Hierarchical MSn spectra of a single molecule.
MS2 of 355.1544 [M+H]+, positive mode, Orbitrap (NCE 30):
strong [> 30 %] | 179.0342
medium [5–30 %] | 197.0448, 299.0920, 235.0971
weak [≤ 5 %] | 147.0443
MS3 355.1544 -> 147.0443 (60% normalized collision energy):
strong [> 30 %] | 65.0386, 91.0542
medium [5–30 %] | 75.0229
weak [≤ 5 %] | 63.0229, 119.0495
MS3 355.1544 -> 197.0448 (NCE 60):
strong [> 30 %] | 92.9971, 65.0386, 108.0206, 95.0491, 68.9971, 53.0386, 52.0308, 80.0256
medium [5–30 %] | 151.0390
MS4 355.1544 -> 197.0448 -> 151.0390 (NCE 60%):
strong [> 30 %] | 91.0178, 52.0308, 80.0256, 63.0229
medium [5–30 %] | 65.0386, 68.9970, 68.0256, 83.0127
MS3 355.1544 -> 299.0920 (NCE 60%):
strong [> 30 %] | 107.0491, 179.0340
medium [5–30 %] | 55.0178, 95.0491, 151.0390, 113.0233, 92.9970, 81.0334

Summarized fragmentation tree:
C21H23O5+ -(C12H16O3)-> C9H7O2+
C21H23O5+ -(C4H8)-> C17H15O5+
Which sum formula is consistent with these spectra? C21H22O5
What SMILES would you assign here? COc1cc(O)c(CC=C(C)C)c2c1C(=O)CC(c1ccc(O)cc1)O2
Identify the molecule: Isoxanthohumol(Sophora)
Top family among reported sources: Cannabaceae
